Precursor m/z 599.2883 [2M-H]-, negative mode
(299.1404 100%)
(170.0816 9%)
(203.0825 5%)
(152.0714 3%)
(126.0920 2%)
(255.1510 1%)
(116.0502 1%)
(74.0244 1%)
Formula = C17H20N2O3
Fragments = 299.1404 C17H19N2O3-; 203.0825 C11H11N2O2-; 170.0816 C8H12NO3-
Groups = carboxylic acid, amide, benzene ring, indole
Smiles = CC(C(=O)NC(Cc1c[nH]c2ccccc12)C(=O)O)C1CC1
Name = 2-(2-cyclopropylpropanamido)-3-(1H-indol-3-yl)propanoic acid
Instrument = Bruker timsTOF Pro 2
Collision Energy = stepped 20/40/60 eV
Ccs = 237.2
